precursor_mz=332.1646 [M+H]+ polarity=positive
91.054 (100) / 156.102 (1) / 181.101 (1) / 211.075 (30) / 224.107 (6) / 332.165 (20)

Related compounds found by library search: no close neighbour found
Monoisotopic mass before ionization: 331.1572
Formulas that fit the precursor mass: C22H21NO2 (+0.3 ppm), C12H19F2N7O2 (+1.5 ppm), C9H20F3N7O3 (-2.0 ppm), C16H27Cl2N3 (-2.7 ppm), C17H21F4NO (+4.2 ppm); 21 CHNOPSFCl formulas within 5 ppm
Write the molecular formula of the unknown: C22H21NO2
Major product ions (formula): 224.107 C15H14NO+, 211.075 C14H11O2+, 91.054 C7H7+
Candidate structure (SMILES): CN(Cc1ccccc1)C(=O)c1ccc(OCc2ccccc2)cc1
MS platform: Orbitrap ID-X
CE: 30% (normalized)
